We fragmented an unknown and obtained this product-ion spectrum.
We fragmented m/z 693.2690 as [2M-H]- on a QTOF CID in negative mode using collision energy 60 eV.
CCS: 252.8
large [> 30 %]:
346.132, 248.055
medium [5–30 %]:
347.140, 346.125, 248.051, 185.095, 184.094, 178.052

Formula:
C16H23F2NO3S
SMILES:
N(C(C)CCc1ccc(F)c(F)c1)S(=O)(=O)CC1CCOCC1
Give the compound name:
N-[4-(3,4-difluorophenyl)butan-2-yl]-1-(oxan-4-yl)methanesulfonamide
